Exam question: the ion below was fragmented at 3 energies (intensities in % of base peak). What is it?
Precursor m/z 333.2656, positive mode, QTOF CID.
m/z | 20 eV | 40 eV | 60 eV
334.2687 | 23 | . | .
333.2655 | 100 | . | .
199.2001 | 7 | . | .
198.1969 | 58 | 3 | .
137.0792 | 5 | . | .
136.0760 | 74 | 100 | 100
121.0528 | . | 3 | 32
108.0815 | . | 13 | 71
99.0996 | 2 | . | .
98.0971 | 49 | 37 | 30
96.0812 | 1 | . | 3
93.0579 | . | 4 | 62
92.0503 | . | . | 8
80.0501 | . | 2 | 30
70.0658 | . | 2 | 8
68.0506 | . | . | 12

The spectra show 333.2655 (C19H33N4O+) as the strongest signal at low energy, with 136.0760 (C8H10NO+) taking its place at high energy.
Adduct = [M+H]+
Formula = C19H32N4O
Smiles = CC(C)c1[nH]ccc1C(=O)N1CCN(C2CCN(C)CC2)C(C)C1
Name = 2-methyl-1-(1-methylpiperidin-4-yl)-4-[2-(propan-2-yl)-1H-pyrrole-3-carbonyl]piperazine
